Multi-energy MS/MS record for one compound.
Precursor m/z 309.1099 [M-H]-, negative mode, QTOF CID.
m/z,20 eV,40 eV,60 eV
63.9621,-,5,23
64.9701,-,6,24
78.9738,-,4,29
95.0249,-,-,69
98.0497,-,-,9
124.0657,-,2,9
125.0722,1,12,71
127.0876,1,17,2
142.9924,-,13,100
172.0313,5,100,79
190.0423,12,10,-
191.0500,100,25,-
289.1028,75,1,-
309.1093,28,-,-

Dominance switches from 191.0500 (C6H11N2O3S-) to 142.9924 (C4H3N2O2S-) across the collision energy range.
fragments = 289.1028 C12H18FN2O3S-, 191.0500 C6H11N2O3S-, 190.0423 C6H10N2O3S-, 172.0313 C6H8N2O2S-, 142.9924 C4H3N2O2S-, 127.0876 C6H11N2O-, 125.0722 C6H9N2O-, 95.0249 C4H3N2O-
formula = C12H20F2N2O3S
smiles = CCN1CC(NS(=O)(=O)CC2CCCC2(F)F)CC1=O
name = 1-(2,2-difluorocyclopentyl)-N-(1-ethyl-5-oxopyrrolidin-3-yl)methanesulfonamide
